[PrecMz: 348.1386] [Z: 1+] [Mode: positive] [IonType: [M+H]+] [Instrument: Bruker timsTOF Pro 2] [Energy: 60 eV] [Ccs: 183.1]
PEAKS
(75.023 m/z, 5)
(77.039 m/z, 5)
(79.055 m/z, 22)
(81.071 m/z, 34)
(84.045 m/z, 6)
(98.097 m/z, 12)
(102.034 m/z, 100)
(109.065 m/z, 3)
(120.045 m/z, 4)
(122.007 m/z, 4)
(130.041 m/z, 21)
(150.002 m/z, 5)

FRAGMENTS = 150.002 C7H4NOS+; 102.034 C7H4N+; 98.097 C6H12N+; 84.045 C4H6NO+; 81.071 C6H9+; 79.055 C6H7+; 77.039 C6H5+; 75.023 C6H3+
FORMULA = C17H21N3O3S
RDBE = 9
SMILES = C=CCNC(=O)C1(NS(=O)(=O)c2ccc(C#N)cc2)CCCCC1
